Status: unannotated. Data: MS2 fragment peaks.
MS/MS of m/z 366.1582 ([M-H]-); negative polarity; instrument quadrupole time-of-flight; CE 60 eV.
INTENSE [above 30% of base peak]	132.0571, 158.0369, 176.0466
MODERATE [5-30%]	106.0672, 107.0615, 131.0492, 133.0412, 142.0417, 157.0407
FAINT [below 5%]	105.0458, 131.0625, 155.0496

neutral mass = 367.1644
fragments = 176.0466 C8H6N3O2-, 158.0369 C8H4N3O-, 132.0571 C7H6N3-
formula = C19H21N5O3
groups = amide; benzene ring; pyrazole
smiles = CC(C)(C)n1nc(C(=O)Nc2ccc(-c3noc(=O)[nH]3)cc2)cc1C1CC1
